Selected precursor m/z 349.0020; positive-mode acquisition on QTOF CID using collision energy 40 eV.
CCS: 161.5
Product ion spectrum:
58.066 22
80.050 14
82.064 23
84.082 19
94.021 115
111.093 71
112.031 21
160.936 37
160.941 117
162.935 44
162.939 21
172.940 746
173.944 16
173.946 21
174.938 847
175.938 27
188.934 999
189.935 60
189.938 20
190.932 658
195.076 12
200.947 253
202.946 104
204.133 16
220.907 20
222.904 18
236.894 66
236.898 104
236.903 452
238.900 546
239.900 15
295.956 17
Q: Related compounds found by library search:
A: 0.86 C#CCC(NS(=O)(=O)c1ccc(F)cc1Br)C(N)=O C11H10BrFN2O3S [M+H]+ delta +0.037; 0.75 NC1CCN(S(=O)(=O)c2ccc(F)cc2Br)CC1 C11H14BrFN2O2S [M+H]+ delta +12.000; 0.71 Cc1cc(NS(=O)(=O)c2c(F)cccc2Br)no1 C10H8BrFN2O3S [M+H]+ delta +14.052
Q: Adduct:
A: [M+H]+
Q: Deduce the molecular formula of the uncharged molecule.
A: C12H14BrFN2O2S
Q: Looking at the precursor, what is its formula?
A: C12H15BrFN2O2S+
Q: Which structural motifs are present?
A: nitrile; sulfonamide; benzene ring; aryl fluoride; aryl bromide
Q: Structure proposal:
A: CCN(CC(C)C#N)S(=O)(=O)c1ccc(Br)cc1F
